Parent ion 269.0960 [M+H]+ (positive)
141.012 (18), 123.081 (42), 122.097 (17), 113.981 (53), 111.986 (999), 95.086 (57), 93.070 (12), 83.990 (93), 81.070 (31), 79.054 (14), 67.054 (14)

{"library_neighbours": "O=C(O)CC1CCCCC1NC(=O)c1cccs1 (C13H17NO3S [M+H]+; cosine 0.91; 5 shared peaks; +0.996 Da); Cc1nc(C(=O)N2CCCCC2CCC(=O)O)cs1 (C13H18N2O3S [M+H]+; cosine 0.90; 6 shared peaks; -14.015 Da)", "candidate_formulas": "C12H16N2O3S (+2.1 ppm), C11H18ClFO4 (+3.6 ppm), C11H19Cl2FN2 (-8.2 ppm), C12H19ClF2S (+8.6 ppm); 28 CHNOPSFCl formulas within 10 ppm", "formula": "C12H16N2O3S", "groups": "carboxylic acid, amide, piperidine, thiazole", "smiles": "O=C(O)CCC1CCCCN1C(=O)c1cscn1", "instrument": "Bruker timsTOF Pro 2", "collision_energy": "40 eV", "ccs": "154.2"}
